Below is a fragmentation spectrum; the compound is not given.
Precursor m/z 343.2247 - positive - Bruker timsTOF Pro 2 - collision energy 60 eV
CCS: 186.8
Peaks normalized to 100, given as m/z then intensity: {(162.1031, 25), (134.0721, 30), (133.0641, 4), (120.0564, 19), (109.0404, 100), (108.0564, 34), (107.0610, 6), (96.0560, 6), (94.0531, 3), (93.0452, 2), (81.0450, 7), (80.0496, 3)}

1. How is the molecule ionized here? [M+H]+
2. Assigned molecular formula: C18H26N6O
3. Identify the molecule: 1-(butan-2-yl)-5-methyl-N-[1-(pyridazin-3-yl)piperidin-3-yl]-1H-pyrazole-3-carboxamide
4. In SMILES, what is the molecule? c1(C)cc(C(=O)NC2CCCN(c3cccnn3)C2)nn1C(C)CC
